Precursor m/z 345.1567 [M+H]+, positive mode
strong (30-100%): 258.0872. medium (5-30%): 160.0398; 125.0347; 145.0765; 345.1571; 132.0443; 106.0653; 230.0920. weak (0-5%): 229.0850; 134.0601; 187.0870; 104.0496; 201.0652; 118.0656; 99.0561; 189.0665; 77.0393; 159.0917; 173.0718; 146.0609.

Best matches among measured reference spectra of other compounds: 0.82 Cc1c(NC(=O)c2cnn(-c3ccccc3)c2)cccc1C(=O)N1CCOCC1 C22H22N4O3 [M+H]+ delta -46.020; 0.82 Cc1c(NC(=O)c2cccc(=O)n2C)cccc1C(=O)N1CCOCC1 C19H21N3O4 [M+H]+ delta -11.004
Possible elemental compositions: C17H20N4O4 (+2.8 ppm), C9H25ClN8O2S (-4.5 ppm), C12H26FN2O6P (-5.3 ppm), C12H29ClN4OS2 (+6.7 ppm); 62 CHNOPSFCl formulas within 10 ppm
Best-fit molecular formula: C17H20N4O4
Key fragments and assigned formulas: 258.0872 C13H12N3O3+; 230.0920 C12H12N3O2+; 160.0398 C9H6NO2+; 145.0765 C9H9N2+; 132.0443 C8H6NO+; 125.0347 C5H5N2O2+; 106.0653 C7H8N+
Best-matching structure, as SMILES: Cc1ccc(NC(=O)c2c[nH]c(=O)n2C)cc1C(=O)N1CCOCC1
MS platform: Bruker timsTOF Pro 2
Collision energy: 20/40/60 eV combined
CCS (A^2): 180.9
